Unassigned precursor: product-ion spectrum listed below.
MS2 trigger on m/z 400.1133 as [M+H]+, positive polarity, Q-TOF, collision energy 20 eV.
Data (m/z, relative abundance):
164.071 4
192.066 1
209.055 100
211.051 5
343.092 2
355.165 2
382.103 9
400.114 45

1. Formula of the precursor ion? C20H19FN3O3S+
2. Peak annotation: 382.103 C20H17FN3O2S+; 209.055 C10H10FN2S+
3. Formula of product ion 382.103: C20H17FN3O2S+
4. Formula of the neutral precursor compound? C20H18FN3O3S
5. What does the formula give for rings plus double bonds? 13
6. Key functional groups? amide, benzene ring, thiazole, aryl fluoride
7. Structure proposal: C(=O)(CNC(=O)COc1ccccc1)Nc1ncc(Cc2ccccc2F)s1
8. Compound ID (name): N-[({5-[(2-fluorophenyl)methyl]-1,3-thiazol-2-yl}carbamoyl)methyl]-2-phenoxyacetamide
